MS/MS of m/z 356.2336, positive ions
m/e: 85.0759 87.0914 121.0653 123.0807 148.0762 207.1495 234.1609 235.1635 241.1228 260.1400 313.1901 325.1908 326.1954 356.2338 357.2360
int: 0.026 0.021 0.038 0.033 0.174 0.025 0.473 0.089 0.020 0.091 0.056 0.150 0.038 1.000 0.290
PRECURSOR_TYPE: [M+H]+. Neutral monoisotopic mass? 355.2260. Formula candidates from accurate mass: C21H29N3O2 (+1.0 ppm), C13H33N5O4S (+2.8 ppm), C20H34ClNO2 (-4.2 ppm), C10H29N9O5 (-8.0 ppm), C16H27F2N7 (-9.2 ppm); 30 CHNOPSFCl formulas within 10 ppm. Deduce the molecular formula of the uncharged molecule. C21H29N3O2. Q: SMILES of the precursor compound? c1cc(C(=O)NC)ccc1CN1CCN(C(=O)CC2CCC3CC23)CC1. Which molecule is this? 4-{[4-(2-{bicyclo[3.1.0]hexan-2-yl}acetyl)piperazin-1-yl]methyl}-N-methylbenzamide. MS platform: Bruker timsTOF Pro 2. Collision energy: 20 eV. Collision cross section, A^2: 198.1.
